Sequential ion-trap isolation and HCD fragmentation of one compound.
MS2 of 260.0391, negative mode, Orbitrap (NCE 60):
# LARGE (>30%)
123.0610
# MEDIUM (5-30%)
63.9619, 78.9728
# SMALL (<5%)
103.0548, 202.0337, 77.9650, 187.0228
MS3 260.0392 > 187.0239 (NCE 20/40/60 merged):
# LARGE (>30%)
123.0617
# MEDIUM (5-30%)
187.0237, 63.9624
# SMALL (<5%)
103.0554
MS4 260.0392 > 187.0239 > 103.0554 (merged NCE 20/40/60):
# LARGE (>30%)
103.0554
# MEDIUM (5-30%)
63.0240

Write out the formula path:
C10H11FNO4S- -(C2H3NO2)-> C8H8FO2S- -(FHO2S)-> C8H7-
{"adduct": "[M-H]-", "formula": "C10H12FNO4S", "smiles": "Cc1cc(F)cc(C)c1S(=O)(=O)NCC(=O)O"}
